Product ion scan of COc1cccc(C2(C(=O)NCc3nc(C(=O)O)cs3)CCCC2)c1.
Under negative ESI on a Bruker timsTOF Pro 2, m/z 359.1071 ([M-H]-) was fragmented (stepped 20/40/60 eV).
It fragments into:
70.984 9
111.003 3 C4H3N2S-
112.010 4 C4H4N2S-
219.060 11 C11H11N2OS-
274.092 37
281.130 3
300.095 6 C16H16N2O2S-
315.117 100 C17H19N2O2S-
359.107 8 C18H19N2O4S-
